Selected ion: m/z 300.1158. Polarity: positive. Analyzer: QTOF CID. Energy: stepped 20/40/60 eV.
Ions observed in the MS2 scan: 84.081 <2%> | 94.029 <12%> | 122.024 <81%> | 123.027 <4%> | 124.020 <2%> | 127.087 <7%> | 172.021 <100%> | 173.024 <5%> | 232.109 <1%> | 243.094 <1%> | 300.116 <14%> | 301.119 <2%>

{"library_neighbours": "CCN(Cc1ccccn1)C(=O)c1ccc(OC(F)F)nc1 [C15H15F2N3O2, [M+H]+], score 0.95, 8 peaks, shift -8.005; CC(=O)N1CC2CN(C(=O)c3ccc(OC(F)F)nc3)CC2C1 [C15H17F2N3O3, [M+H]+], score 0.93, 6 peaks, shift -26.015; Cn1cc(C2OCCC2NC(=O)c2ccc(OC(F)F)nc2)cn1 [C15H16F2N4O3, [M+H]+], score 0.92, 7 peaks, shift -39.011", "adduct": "[M+H]+", "neutral_mass": "299.1081", "formula": "C13H15F2N3O3", "fragments": "172.021 C7H4F2NO2+; 127.087 C6H11N2O+; 94.029 C5H4NO+", "smiles": "c1cc(C(=O)N(CC)C2CCNC2=O)cnc1OC(F)F"}
